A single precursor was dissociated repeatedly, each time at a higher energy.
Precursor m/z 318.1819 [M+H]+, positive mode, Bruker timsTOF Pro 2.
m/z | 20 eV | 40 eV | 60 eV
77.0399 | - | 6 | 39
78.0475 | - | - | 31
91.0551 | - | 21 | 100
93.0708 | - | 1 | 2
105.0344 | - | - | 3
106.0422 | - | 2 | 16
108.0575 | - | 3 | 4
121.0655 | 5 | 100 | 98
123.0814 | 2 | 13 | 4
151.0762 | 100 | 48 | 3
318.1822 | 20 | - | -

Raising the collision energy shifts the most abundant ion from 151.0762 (C9H11O2+) to 91.0551 (C7H7+).
Question: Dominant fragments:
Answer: 151.0762 C9H11O2+; 123.0814 C8H11O+; 121.0655 C8H9O+; 91.0551 C7H7+; 78.0475 C6H6+; 77.0399 C6H5+
Question: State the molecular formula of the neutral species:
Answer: C17H23N3O3
Question: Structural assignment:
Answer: COc1ccc(OC)c(CNc2nnc(CC3CCCC3)o2)c1
